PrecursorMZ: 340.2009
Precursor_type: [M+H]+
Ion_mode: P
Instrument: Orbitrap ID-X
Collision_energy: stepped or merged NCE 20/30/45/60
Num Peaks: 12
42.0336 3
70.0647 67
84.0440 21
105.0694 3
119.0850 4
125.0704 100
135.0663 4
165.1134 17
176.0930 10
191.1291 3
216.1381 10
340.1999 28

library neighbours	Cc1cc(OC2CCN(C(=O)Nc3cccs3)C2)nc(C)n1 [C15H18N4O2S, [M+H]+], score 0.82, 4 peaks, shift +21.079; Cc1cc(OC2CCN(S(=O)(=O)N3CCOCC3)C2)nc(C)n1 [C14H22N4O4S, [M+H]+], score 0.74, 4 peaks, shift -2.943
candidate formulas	C17H29ClF3N (-1.3 ppm), C20H25N3O2 (-3.1 ppm), C12H27ClFN7O (-4.0 ppm), C18H24F3N3 (+4.1 ppm), C16H21N9 (+4.8 ppm); 14 CHNOPSFCl formulas within 5 ppm
formula	C20H25N3O2
fragments	216.1381 C14H18NO+, 176.0930 C10H12N2O+, 125.0704 C6H9N2O+, 119.0850 C9H11+, 105.0694 C8H9+, 84.0440 C4H6NO+, 70.0647 C4H8N+, 42.0336 C2H4N+
smiles	Cc1cccc(CCC(=O)N2CCC(Oc3cc(C)nc(C)n3)C2)c1
name	1-{3-[(2,6-dimethylpyrimidin-4-yl)oxy]pyrrolidin-1-yl}-3-(3-methylphenyl)propan-1-one
